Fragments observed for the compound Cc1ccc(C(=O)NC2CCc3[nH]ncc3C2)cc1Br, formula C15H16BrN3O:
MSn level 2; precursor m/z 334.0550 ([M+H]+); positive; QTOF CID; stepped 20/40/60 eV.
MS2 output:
strong (>30%): 121.0766 196.9602 334.0557
medium (5-30%): 77.0393 81.0455 90.0472 94.0659 168.9652
weak (<5%): 80.0503 81.0576 89.0393 93.0579 104.0502 106.0533 213.9869
